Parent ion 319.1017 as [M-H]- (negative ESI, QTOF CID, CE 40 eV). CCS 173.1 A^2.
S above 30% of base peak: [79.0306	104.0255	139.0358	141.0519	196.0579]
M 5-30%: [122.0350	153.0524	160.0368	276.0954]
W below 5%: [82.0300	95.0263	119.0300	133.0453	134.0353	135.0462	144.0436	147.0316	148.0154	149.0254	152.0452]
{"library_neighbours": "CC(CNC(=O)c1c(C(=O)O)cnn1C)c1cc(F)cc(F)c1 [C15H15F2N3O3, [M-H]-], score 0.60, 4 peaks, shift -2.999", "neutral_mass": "320.1085", "candidate_formulas": "C15H14F2N4O2 (+1.5 ppm), C12H15F3N4O3 (-2.0 ppm), C12H18ClF5N2 (+3.5 ppm), C10H21FO10 (-9.1 ppm), C14H16N4O5 (-9.7 ppm); 64 CHNOPSFCl formulas within 10 ppm", "formula": "C15H14F2N4O2", "rdbe": "10", "smiles": "CC(CNC(=O)c1nccnc1C(N)=O)c1ccc(F)c(F)c1"}
